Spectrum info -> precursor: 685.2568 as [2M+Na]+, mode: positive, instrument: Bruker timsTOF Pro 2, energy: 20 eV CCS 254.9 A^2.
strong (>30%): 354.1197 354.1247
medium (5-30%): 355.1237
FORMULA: C17H18FN3O3
RDBE: 10
